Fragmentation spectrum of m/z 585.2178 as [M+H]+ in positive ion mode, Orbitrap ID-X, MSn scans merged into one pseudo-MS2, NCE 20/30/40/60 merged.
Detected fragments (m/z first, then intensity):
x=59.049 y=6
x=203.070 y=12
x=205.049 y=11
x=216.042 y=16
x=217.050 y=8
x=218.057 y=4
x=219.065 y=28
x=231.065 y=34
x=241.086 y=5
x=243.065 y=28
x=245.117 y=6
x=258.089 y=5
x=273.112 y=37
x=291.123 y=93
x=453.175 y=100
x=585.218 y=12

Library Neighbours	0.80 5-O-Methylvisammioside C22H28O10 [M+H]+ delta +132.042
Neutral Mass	584.2105
Candidate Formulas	C27H36O14 (0.0 ppm), C20H33F5N4O10 (-2.0 ppm), C40H28F4 (-3.7 ppm), C40H31ClF2 (+3.9 ppm), C33H39ClFO2PS (+4.2 ppm); 337 CHNOPSFCl formulas within 5 ppm
Formula	C27H36O14
Fragments	453.175 C22H29O10+, 291.123 C16H19O5+, 273.112 C16H17O4+, 231.065 C13H11O4+, 219.065 C12H11O4+
Smiles	C(OC1OCC(O)(CO)C1O)C1OC(OC(C)(C)C2Cc3c(cc4oc(C)cc(=O)c4c3OC)O2)C(O)C(O)C1O
